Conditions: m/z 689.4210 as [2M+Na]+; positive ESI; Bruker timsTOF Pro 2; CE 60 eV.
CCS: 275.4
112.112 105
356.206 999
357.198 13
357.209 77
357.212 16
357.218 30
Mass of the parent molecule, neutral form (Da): 333.2165. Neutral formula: C17H27N5O2. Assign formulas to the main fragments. 356.206 C17H27N5NaO2+, 112.112 C7H14N+. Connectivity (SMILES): CC1CCN(CC(=O)NC2CCCN(c3ncc[nH]c3=O)C2)CC1.
